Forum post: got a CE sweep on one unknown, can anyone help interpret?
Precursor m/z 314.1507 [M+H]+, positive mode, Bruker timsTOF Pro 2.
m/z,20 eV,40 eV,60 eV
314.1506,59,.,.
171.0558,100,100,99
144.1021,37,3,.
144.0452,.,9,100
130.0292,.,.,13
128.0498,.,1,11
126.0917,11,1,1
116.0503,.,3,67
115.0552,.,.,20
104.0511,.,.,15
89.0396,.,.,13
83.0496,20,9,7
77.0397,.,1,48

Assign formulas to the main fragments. 171.0558 C10H7N2O+, 144.1021 C7H14NO2+, 128.0498 C9H6N+, 126.0917 C7H12NO+, 116.0503 C8H6N+, 104.0511 C7H6N+, 89.0396 C7H5+, 83.0496 C5H7O+
What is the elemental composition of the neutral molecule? C17H19N3O3
What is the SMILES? O=C(c1c[nH]nc1-c1ccccc1)N1CCOC2(CCOC2)C1
